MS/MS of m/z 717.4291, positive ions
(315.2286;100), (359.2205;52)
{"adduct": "[2M+H]+", "neutral_mass": "358.2117", "formula": "C18H26N6O2", "fragments": "315.2286 C17H27N6+", "smiles": "CCn1cnnc1C1CCCN(c2cc(C(C)(C)C)nc(C(=O)O)n2)C1", "instrument": "Bruker timsTOF Pro 2", "collision_energy": "40 eV", "ccs": "266.5"}
